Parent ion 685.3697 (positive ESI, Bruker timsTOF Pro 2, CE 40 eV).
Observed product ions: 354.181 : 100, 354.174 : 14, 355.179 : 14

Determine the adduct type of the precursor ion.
[2M+Na]+
Deduce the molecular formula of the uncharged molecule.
C18H25N3O3
